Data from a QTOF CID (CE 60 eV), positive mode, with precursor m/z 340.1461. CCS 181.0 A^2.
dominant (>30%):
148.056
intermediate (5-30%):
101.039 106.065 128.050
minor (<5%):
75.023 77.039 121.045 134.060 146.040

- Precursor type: [M+H]+
- Neutral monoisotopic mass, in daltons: 339.1383
- Candidate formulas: C14H21F4N3S (-1.2 ppm), C19H18FN3O2 (+1.5 ppm), C22H17N3O (+4.9 ppm), C15H24ClF2NO3 (-7.2 ppm); 50 CHNOPSFCl formulas within 10 ppm
- Write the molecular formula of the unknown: C19H18FN3O2
- Index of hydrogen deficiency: 12
- Which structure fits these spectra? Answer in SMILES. N(C(=O)Cc1c[nH]c2cc(F)ccc12)c1ccccc1CC(=O)NC
